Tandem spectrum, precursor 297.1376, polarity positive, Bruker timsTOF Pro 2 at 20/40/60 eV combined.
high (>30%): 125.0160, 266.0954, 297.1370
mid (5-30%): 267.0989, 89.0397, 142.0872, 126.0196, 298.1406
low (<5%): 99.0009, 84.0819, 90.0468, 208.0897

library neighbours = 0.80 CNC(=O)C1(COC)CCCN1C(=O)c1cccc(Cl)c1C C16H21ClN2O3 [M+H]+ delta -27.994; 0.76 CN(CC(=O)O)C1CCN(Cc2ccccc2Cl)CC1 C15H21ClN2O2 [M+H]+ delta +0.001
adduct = [M+H]+
neutral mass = 296.1292
candidate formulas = C13H17F5N2 (-2.9 ppm), C15H21ClN2O2 (+3.9 ppm), C8H15F3N8O (-6.0 ppm); 28 CHNOPSFCl formulas within 10 ppm
formula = C15H21ClN2O2
precursor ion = C15H22ClN2O2+
smiles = CNCC1CCCN1C(=O)COCc1ccccc1Cl
